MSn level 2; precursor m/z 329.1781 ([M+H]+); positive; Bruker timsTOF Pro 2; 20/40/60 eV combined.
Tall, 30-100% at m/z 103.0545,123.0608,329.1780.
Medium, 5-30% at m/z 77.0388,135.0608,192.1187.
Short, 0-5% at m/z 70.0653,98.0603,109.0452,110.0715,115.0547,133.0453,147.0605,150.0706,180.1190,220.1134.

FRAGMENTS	192.1187 C12H15FN+; 135.0608 C9H8F+; 123.0608 C8H8F+; 103.0545 C8H7+; 77.0388 C6H5+
DIAGNOSTIC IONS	109.0452 = fluorobenzyl; 77.0388 = phenyl
FORMULA	C18H21FN4O
RDBE	10
GROUPS	amide, benzene ring, aryl fluoride
SMILES	O=C(Cn1cc(C2CC2)nn1)N(CCc1cccc(F)c1)C1CC1
